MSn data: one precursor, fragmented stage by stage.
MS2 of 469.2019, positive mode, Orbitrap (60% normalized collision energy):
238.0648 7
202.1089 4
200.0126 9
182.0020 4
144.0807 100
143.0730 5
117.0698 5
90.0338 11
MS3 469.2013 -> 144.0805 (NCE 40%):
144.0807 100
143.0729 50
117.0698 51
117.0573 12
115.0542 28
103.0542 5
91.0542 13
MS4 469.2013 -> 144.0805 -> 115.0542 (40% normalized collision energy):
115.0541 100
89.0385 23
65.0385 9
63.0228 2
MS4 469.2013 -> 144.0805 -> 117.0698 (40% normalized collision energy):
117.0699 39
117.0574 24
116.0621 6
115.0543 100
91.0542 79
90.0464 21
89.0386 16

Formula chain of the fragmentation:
C23H29N6O3S+ -(C13H19N5O3S)-> C10H10N+ -(CH3N)-> C9H7+
C23H29N6O3S+ -(C13H19N5O3S)-> C10H10N+ -(CHN)-> C9H9+
Q: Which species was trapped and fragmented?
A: [M+H]+
Q: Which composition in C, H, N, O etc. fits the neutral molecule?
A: C23H28N6O3S
Q: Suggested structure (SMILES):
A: CCC(C)n1nnc2cc(S(=O)(=O)N(C)CC(=O)NCCc3c[nH]c4ccccc34)ccc21
